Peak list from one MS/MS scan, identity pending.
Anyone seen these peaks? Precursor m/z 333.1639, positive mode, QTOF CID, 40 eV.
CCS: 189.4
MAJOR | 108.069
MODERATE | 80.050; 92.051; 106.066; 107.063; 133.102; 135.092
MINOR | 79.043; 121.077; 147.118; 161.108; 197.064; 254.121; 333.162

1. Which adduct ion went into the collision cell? [M+H]+
2. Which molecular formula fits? C18H24N2O2S
3. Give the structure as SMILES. c1cnccc1CNCCS(=O)(=O)c1ccc(C(C)(C)C)cc1
4. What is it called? [2-(4-tert-butylbenzenesulfonyl)ethyl][(pyridin-4-yl)methyl]amine
